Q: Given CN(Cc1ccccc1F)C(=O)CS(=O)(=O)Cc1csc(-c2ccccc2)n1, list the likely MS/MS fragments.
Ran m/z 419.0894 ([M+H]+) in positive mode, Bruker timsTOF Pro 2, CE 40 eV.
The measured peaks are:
280.010 (3, C12H10NO3S2+), 216.048 (3), 176.035 (6), 174.038 (100), 109.045 (26, C7H6F+), 104.050 (6, C7H6N+), 70.995 (8)
CCS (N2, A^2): 191.0
